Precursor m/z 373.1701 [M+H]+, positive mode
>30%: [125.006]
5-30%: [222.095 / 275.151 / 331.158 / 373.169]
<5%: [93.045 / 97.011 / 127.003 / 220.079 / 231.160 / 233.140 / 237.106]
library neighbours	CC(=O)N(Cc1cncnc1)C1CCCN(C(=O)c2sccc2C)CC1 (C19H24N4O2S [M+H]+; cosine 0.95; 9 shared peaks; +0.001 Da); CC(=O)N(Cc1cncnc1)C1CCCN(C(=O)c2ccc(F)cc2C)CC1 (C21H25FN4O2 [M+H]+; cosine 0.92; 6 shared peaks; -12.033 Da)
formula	C19H24N4O2S
fragments	275.151 C14H19N4O2+, 222.095 C12H16NOS+, 125.006 C6H5OS+
smiles	CC(=O)N(Cc1cncnc1)C1CCCN(C(=O)c2ccc(C)s2)CC1
instrument	Bruker timsTOF Pro 2
collision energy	20/40/60 eV combined
ccs	188.4
